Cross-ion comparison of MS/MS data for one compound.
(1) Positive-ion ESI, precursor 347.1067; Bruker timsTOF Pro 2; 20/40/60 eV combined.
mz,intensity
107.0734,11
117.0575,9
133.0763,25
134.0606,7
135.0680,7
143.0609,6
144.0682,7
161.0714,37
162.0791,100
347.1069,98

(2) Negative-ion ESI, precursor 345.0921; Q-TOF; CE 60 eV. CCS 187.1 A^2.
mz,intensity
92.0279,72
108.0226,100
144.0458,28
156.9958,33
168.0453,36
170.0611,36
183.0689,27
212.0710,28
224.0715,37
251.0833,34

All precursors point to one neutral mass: 346.0994 from 347.1067 as [M+H]+, 346.0994 from 345.0921 as [M-H]-.
FORMULA: C17H18N2O4S
FRAGMENTS: from the [M-H]- precursor, 156.9958 C6H5O3S-; 144.0458 C9H6NO-; 92.0279 C6H4O-
SMILES: CCOc1ccc(S(=O)(=O)Nc2ccc3c(c2)CCC(=O)N3)cc1
